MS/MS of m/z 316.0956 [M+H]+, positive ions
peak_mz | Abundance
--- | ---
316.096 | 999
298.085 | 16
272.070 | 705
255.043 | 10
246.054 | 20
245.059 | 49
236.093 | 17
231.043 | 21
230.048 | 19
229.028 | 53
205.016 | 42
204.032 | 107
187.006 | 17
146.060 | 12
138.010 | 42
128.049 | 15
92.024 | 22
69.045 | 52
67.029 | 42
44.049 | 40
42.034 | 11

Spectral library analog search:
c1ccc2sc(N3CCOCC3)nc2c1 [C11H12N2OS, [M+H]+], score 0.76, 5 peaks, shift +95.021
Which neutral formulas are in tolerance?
C10H19F2N3O2S2 (-1.1 ppm), C15H14ClN5O (-1.2 ppm), C11H23FNO2PS2 (-2.7 ppm), C18H15F2NS (-3.2 ppm); 28 CHNOPSFCl formulas within 5 ppm
Candidate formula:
C15H14ClN5O
Composition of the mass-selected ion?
C15H15ClN5O+
Does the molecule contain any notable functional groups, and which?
nitrile, benzene ring, morpholine, pyrimidine, aryl chloride
Resolved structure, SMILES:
N#Cc1c(N)nc(N2CCOCC2)nc1-c1ccc(Cl)cc1
MS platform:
Orbitrap ID-X
CE:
merged NCE 20/45/60
